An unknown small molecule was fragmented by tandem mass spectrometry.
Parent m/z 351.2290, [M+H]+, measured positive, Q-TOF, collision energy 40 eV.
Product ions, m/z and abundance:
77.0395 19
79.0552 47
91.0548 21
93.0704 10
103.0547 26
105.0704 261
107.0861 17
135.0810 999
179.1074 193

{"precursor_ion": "C19H31N2O4+", "fragments": "179.1074 C11H15O2+, 135.0810 C9H11O+, 105.0704 C8H9+, 79.0552 C6H7+", "formula": "C19H30N2O4", "rdbe": "6", "smiles": "CCOCc1cc(CN2CCCC(O)(CC(=O)NC)C2)ccc1OC"}
